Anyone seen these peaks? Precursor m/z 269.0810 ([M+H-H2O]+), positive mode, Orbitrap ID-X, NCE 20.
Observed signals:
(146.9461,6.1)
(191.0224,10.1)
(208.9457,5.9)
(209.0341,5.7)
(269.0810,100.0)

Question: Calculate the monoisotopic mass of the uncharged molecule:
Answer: 286.0841
Question: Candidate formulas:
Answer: C12H10F4N4 (+0.5 ppm), C16H14O5 (+0.6 ppm), C9H14N6O3S (-1.8 ppm), C13H15FO6 (-3.4 ppm); 19 CHNOPSFCl formulas within 5 ppm
Question: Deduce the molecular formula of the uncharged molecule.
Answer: C16H14O5
Question: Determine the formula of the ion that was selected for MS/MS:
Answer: C16H13O4+
